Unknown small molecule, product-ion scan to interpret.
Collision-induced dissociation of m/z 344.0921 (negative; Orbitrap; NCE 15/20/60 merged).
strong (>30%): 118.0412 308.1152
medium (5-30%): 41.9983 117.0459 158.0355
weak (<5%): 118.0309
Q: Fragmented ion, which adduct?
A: [M+Cl]-
Q: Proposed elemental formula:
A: C16H15N5O2
Q: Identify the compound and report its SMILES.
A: COc1ccccc1C=NNC(=O)Cn1nc2ccccc2n1
Q: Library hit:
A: 2-(2H-benzotriazol-2-yl)-N'-[(E)-(2-methoxyphenyl)methylidene]acetohydrazide
